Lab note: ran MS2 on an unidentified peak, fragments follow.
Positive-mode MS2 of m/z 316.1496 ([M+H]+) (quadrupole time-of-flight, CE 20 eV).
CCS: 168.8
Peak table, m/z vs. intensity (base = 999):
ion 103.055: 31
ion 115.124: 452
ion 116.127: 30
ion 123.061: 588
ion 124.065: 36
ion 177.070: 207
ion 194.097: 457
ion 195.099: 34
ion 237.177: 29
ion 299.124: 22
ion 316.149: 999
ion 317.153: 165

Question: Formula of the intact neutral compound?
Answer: C14H22FN3O2S
Question: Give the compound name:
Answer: N-({1-[1-(2-fluorophenyl)ethyl]piperidin-3-yl}methyl)aminosulfonamide
Question: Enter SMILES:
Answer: c1(C(C)N2CCCC(CNS(N)(=O)=O)C2)ccccc1F
